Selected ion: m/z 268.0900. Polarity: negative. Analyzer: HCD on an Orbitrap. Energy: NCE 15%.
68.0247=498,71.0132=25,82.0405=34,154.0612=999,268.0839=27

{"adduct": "[M-H]-", "formula": "C12H13F2N3O2", "rdbe": "7", "smiles": "CC(O)C(O)(Cn1cncn1)c1ccc(F)cc1F"}
